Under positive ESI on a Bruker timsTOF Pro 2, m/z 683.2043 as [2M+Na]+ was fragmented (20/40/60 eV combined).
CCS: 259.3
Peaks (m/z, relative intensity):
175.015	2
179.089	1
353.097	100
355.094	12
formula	C14H22N2O3S2
precursor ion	C28H44N4NaO6S4+
smiles	CNS(=O)(=O)CC(=O)NCc1cc2c(s1)CCC(C)(C)C2
